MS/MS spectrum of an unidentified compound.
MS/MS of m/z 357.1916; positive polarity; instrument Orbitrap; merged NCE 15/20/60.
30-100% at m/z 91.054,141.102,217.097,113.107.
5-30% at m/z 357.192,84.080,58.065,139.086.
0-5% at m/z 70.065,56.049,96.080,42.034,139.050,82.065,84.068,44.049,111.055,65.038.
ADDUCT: [M+H]+
NEUTRAL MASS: 356.1848
PRECURSOR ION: C19H25N4O3+
FRAGMENTS: 217.097 C12H13N2O2+; 141.102 C7H13N2O+; 113.107 C6H13N2+; 91.054 C7H7+; 84.080 C5H10N+
DIAGNOSTIC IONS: 91.054 = benzyl/tropylium, 70.065 = pyrrolinium (proline/pyrrolidine immonium)
FORMULA: C19H24N4O3
RDBE: 10
GROUPS: lactam, urea, benzene ring, piperazine
SMILES: O=C(NC1CCN(Cc2ccccc2)C1=O)N1CCN(C2CC2)C(=O)C1
